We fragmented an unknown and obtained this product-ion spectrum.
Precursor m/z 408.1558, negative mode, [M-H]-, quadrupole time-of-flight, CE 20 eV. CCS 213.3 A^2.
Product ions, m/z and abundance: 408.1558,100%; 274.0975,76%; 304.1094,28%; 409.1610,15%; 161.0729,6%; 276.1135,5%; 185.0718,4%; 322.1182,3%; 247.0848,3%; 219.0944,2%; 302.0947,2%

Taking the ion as [M-H]-, the neutral mass is 408.1558 + 1.0073 = 409.1631 Da.
Considering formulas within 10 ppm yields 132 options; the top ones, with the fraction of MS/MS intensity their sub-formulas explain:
C16H24N7O4P +0.8 ppm, 90%
C22H23N3O5 -1.7 ppm, 90%
C15H20FN9O4 +2.1 ppm, 90%
C21H29FNO2PS -2.4 ppm, 88%
C22H26ClF2NO2 +2.6 ppm, 88%
Fragment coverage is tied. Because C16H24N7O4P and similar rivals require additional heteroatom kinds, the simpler C22H23N3O5 is chosen (-1.7 ppm; RDBE 13).
Key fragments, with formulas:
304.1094 C18H14N3O2-, loss of C4H8O3
276.1135 C17H14N3O-, loss of C5H8O4
274.0975 C17H12N3O-, loss of C5H10O4
185.0718 C11H9N2O-, loss of C11H13NO4
In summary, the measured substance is c1ccccc1-n1cc(C(=O)N(C)CCC(=O)O)c(-c2ccc(OC)cc2OC)n1, of composition C22H23N3O5.
